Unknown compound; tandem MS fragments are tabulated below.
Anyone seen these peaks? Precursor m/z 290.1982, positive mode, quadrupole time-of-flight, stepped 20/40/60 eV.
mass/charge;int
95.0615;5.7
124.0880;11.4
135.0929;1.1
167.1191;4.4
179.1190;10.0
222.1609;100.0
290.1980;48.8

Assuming [M+H]+, subtracting the adduct gives 290.1982 - 1.0073 = 289.1909 Da for the neutral.
There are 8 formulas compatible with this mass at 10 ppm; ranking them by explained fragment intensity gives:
C12H24FN5O2 -1.7 ppm, 100%
C15H23N5O +2.3 ppm, 100%
C13H28N3O2P -3.4 ppm, 25%
C12H27N5OS -9.4 ppm, 16%
Tie-break: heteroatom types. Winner C15H23N5O (+2.3 ppm, RDBE 7); runner-up C12H24FN5O2 needs more element kinds.
Breaking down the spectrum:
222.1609 C12H20N3O+, loss of C3H4N2
179.1190 C10H15N2O+, loss of C5H9N3
167.1191 C9H15N2O+, loss of C6H9N3
124.0880 C6H10N3+, loss of C9H14N2O
95.0615 C5H7N2+, loss of C10H17N3O
Q: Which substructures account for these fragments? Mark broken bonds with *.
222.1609 *CCNCC1CCCOC1c1ccnn1C
179.1190 *CC1CCCOC1c1ccnn1C
167.1191 *C1CCCOC1c1ccnn1C
124.0880 *CNCCn1ccnc1
Structure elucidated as Cn1nccc1C1OCCCC1CNCCn1ccnc1; its formula is C15H23N5O.
